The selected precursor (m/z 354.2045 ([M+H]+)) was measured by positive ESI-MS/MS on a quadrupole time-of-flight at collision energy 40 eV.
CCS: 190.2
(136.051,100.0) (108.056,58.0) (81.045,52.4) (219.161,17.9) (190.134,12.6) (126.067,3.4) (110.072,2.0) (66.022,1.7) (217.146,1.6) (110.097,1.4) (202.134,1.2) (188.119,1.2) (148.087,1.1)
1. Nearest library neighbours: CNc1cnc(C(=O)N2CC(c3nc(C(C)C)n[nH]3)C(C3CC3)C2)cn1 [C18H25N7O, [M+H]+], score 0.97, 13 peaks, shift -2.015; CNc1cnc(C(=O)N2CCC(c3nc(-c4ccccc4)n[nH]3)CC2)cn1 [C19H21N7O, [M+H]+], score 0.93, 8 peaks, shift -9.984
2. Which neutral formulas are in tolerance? C15H32NO6P (+1.4 ppm), C18H23N7O (+2.3 ppm), C12H25F2N7O3 (-4.2 ppm), C17H27N3O5 (+6.1 ppm), C20H32ClNS (+8.0 ppm); 35 CHNOPSFCl formulas within 10 ppm
3. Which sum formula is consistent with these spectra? C18H23N7O
4. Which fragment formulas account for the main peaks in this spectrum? 219.161 C12H19N4+; 190.134 C11H16N3+; 136.051 C6H6N3O+; 108.056 C5H6N3+; 81.045 C4H5N2+
5. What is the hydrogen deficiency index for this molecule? 11
6. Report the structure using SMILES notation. CNc1cnc(C(=O)N2CC(c3nc(C4CC4)n[nH]3)C(C3CC3)C2)cn1
